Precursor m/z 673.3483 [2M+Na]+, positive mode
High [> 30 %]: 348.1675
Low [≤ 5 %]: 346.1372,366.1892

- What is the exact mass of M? 325.1790
- Empirical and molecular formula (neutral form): C19H23N3O2
- Assign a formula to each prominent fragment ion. 348.1675 C19H23N3NaO2+
- Anyone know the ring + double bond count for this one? 10
- Which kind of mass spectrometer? Bruker timsTOF Pro 2
- Which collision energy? 20 eV
- CCS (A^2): 254.7
